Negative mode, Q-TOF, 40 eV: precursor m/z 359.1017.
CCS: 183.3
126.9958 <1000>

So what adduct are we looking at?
[M+HCOO]-
Which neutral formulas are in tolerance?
C14H19ClN2O4 (+0.5 ppm), C12H16ClFN6O (-7.4 ppm), C15H22O3S2 (+7.8 ppm), C13H14N8S (-8.6 ppm); 53 CHNOPSFCl formulas within 10 ppm
Give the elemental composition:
C14H19ClN2O4
What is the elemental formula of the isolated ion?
C15H20ClN2O6-
Write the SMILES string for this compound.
O=C(NCCOc1cccc(Cl)c1)N1CCOC(CO)C1
